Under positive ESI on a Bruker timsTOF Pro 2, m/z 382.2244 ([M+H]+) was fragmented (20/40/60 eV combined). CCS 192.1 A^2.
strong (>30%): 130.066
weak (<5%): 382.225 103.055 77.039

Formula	C21H27N5O2
Groups	lactam, methoxy, secondary amine, benzene ring, indole, pyrazole
Smiles	COCCN1C(=O)CC(CNCc2cccc3[nH]ccc23)C1c1cnn(C)c1
